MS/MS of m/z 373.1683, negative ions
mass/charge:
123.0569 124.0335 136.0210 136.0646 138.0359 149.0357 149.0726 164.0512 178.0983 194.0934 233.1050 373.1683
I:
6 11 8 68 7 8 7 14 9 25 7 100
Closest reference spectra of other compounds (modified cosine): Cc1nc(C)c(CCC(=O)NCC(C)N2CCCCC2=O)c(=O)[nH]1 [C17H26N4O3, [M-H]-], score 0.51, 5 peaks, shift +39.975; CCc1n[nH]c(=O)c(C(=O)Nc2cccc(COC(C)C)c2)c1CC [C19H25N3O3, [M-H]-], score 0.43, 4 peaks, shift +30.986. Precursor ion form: [M-H]-. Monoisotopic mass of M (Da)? 374.1754. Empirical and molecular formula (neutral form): C19H23FN4O3. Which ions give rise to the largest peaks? 194.0934 C9H12N3O2-; 178.0983 C9H12N3O-; 164.0512 C9H7FNO-; 149.0357 C7H5N2O2-; 136.0210 C7H3FNO-. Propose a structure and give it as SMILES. COc1ccc(CN2CCN(C(=O)c3nc(C)c(C)[nH]c3=O)CC2)cc1F. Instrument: Bruker timsTOF Pro 2. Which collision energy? 40 eV. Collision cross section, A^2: 267.5.
